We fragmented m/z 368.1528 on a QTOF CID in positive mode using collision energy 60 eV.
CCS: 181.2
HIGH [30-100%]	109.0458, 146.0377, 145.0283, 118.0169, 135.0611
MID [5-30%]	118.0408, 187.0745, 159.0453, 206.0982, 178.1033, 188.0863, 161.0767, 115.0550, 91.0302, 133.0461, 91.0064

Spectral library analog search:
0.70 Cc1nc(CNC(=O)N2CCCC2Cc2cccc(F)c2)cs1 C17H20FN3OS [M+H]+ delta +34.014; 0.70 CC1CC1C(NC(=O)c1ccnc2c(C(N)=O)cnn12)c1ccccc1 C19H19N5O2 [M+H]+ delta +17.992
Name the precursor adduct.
[M+H]+
Molecular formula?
C19H18FN5O2
Which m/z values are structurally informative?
109.0458 = fluorobenzyl
Translate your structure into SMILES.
NC(=O)c1cnn2c(C(=O)N3CCCC3Cc3ccc(F)cc3)ccnc12
